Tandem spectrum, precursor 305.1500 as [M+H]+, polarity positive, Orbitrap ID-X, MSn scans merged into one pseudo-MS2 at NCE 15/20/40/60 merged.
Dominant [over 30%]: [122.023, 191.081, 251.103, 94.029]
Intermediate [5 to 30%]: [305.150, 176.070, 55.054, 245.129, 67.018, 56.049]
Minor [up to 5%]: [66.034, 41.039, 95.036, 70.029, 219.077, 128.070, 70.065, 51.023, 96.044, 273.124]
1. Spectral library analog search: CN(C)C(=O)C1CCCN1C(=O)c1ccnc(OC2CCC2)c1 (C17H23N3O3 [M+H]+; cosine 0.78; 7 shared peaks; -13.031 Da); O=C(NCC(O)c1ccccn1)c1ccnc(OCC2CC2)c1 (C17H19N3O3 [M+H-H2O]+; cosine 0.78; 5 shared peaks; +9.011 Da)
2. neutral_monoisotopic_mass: 304.1423
3. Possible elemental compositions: C8H22ClFN6O3 (+0.4 ppm), C16H20N2O4 (+1.4 ppm), C9H17F5N6 (-2.5 ppm), C17H16N6 (-3.0 ppm), C15H25ClO4 (-4.6 ppm); 16 CHNOPSFCl formulas within 5 ppm
4. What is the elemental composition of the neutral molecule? C16H20N2O4
5. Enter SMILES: C(=O)(c1ccnc(OCC2CC2)c1)N1CCCC1C(=O)OC
